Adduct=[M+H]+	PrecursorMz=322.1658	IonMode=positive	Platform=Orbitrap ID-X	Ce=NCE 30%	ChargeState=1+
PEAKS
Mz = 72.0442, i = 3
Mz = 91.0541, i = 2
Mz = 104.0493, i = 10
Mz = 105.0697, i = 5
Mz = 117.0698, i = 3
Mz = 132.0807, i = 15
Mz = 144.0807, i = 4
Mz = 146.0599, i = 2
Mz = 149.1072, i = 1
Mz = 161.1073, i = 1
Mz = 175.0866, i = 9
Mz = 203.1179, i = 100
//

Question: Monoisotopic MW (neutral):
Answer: 321.1590
Question: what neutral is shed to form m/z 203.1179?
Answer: C6H5N3
Question: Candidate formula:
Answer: C18H19N5O
Question: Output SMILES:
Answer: CCC(=NNC(=O)CCn1nnc2ccccc21)c1ccccc1
